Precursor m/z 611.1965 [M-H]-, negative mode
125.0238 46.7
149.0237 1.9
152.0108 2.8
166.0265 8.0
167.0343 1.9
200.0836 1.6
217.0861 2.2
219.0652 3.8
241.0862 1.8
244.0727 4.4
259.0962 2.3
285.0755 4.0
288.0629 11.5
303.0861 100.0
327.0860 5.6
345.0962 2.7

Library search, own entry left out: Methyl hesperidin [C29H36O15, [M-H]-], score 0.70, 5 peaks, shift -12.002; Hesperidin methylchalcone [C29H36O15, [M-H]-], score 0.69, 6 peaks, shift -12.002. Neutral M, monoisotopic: 612.2054. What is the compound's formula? C28H36O15. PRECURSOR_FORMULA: C28H35O15-. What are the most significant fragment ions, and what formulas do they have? 303.0861 C16H15O6-, 288.0629 C15H12O6-, 125.0238 C6H5O3-. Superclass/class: Flavonoid glycosides. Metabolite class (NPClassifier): Shikimates and Phenylpropanoids / Flavonoids. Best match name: neohesperidin dihydrochalcone. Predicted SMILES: COc1ccc(CCC(=O)c2c(O)cc(OC3OC(CO)C(O)C(O)C3OC3OC(C)C(O)C(O)C3O)cc2O)cc1O. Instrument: Orbitrap ID-X. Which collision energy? NCE 45.
